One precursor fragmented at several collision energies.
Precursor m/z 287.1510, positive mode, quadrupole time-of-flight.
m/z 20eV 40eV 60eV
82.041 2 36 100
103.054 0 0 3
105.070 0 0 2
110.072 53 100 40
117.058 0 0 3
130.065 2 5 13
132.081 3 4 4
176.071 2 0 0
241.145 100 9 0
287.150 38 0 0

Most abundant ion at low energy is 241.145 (C14H17N4+); at high energy it is 82.041 (C3H4N3+).
adduct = [M+H]+
formula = C15H18N4O2
smiles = CCn1cc(CN2CCc3ccccc3C2C(=O)O)nn1
name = 2-[(1-ethyl-1H-1,2,3-triazol-4-yl)methyl]-1,2,3,4-tetrahydroisoquinoline-1-carboxylic acid
